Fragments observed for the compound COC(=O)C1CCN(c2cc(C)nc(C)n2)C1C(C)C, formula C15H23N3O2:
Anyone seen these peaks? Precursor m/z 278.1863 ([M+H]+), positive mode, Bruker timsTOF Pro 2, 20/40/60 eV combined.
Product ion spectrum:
# strong (over 30%)
278.188 [C15H24N3O2+]
# medium (5 to 30%)
108.069 [C6H8N2+], 136.088 [C7H10N3+], 137.095 [C9H13O+], 150.103 [C8H12N3+], 176.119 [C10H14N3+]
# weak (up to 5%)
82.053, 95.086 [C7H11+], 123.080 [C8H11O+], 124.087 [C6H10N3+], 246.161 [C14H20N3O+]
Collision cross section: 168.3
